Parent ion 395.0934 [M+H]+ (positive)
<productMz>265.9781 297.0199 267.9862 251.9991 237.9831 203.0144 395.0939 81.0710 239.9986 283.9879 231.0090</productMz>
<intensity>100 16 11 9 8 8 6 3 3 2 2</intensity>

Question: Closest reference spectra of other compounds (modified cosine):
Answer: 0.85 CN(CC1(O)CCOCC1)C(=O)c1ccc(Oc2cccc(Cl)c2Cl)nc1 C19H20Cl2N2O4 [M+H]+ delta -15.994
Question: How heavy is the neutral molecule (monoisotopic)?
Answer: 394.0851
Question: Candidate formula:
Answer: C19H20Cl2N2O3
Question: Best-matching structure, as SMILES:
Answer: CN(CC1(O)CCCC1)C(=O)c1ccc(Oc2cccc(Cl)c2Cl)nc1
Question: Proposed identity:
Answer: 6-(2,3-dichlorophenoxy)-N-[(1-hydroxycyclopentyl)methyl]-N-methylpyridine-3-carboxamide
Question: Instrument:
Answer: Bruker timsTOF Pro 2
Question: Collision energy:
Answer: 40 eV
Question: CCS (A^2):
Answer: 195.3
